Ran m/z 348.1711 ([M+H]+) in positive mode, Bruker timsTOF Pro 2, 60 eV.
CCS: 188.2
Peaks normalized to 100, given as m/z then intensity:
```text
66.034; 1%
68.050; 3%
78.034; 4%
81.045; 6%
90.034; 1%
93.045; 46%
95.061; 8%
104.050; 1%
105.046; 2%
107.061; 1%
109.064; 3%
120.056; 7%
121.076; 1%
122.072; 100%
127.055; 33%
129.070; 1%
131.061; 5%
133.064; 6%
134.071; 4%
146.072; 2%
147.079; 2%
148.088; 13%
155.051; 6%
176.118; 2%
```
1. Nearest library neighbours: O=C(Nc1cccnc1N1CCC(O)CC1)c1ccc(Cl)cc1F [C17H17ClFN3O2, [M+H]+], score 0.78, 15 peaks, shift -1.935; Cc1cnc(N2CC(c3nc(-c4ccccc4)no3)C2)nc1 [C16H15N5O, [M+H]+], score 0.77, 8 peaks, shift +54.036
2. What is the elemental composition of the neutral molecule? C21H21N3O2
3. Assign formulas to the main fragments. 155.051 C11H7O+; 148.088 C8H10N3+; 131.061 C8H7N2+; 127.055 C10H7+; 122.072 C6H8N3+; 120.056 C6H6N3+; 95.061 C5H7N2+; 93.045 C5H5N2+
4. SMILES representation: O=C(Nc1cccnc1N1CCC(O)CC1)c1ccc2ccccc2c1
